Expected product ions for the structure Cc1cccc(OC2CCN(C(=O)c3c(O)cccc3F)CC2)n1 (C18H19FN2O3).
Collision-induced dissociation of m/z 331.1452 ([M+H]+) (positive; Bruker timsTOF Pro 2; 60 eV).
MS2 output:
strong (>30%): 84.0815 92.0500 110.0605 139.0195
medium (5-30%): 83.0302 111.0244
weak (<5%): 65.0393
